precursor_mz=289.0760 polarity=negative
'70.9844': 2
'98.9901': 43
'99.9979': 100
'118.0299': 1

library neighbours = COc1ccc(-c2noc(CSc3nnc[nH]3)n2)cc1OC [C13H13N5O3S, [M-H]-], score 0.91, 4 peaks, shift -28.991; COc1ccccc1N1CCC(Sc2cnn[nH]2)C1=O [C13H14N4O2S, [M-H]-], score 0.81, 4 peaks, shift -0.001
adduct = [M-H]-
neutral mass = 290.0837
formula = C13H14N4O2S
precursor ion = C13H13N4O2S-
fragments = 99.9979 C2H2N3S-; 98.9901 C4H3OS-
name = 1-(2-methoxyphenyl)-3-(4H-1,2,4-triazol-3-ylsulfanyl)pyrrolidin-2-one
smiles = COc1ccccc1N1CCC(Sc2nnc[nH]2)C1=O
instrument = Bruker timsTOF Pro 2
collision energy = 40 eV
ccs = 164.7
